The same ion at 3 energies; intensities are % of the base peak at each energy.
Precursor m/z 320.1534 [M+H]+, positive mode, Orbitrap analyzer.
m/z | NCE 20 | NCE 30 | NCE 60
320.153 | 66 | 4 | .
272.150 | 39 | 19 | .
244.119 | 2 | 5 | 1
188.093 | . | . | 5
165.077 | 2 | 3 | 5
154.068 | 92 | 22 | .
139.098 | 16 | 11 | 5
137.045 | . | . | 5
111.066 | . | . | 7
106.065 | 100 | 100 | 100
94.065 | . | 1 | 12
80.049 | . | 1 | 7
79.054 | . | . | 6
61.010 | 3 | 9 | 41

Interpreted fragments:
272.150 C14H18N5O+; 154.068 C8H12NS+; 139.098 C6H11N4+; 106.065 C7H8N+; 94.065 C6H8N+; 61.010 C2H5S+
Candidate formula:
C15H21N5OS
What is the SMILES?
CSCCC(C(=O)Nc1n[nH]c(C2CCC2)n1)n1cccc1
